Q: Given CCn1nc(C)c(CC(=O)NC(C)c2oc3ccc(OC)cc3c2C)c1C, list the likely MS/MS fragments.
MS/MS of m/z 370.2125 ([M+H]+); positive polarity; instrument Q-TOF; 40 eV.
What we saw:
(109.077 | 0.19) C6H9N2+
(137.108 | 0.84) C8H13N2+
(146.073 | 0.03) C8H8N3+
(154.098 | 0.03) C7H12N3O+
(161.060 | 0.04) C10H9O2+
(161.097 | 0.02) C11H13O+
(165.103 | 0.06) C9H13N2O+
(174.069 | 0.05)
(182.130 | 0.47) C9H16N3O+
(189.092 | 1.00) C12H13O2+
(208.145 | 0.04) C11H18N3O+
(370.214 | 0.11) C21H28N3O3+
